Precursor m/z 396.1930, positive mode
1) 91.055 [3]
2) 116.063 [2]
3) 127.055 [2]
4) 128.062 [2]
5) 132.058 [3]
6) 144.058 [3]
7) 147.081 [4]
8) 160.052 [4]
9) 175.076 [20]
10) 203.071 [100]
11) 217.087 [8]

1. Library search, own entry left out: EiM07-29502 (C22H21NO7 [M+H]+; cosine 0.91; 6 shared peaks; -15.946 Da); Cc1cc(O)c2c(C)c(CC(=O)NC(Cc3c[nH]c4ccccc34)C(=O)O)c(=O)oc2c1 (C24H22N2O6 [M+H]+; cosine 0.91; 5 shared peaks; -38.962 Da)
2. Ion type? [M+H]+
3. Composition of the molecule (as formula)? C22H25N3O4
4. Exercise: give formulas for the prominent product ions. 217.087 C13H13O3+; 203.071 C12H11O3+; 175.076 C11H11O2+; 147.081 C10H11O+; 144.058 C8H6N3+
5. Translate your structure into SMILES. COc1ccc2c(C)c(CCC(=O)N3CCCCC3c3cn[nH]c3)c(=O)oc2c1
6. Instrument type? Bruker timsTOF Pro 2
7. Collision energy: 60 eV
8. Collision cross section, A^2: 198.3
